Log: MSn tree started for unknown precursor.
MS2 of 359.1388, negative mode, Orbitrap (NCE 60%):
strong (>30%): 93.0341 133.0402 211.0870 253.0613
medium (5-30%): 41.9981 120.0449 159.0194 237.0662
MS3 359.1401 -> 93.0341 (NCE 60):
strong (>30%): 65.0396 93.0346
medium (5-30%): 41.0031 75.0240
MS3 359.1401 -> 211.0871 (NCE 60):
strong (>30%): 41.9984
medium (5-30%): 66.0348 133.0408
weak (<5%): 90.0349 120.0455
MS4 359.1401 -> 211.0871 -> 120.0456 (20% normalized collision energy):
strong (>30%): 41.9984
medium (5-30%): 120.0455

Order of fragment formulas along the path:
C22H19N2O3- -(C16H14N2O2)-> C6H5O-
C22H19N2O3- -(C9H8O2)-> C13H11N2O- -(C6H5N)-> C7H6NO-
1. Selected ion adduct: [M-H]-
2. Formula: C22H20N2O3
3. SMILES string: O=C(Nc1cccc(NC(=O)c2ccccc2OCC)c1)c1ccccc1
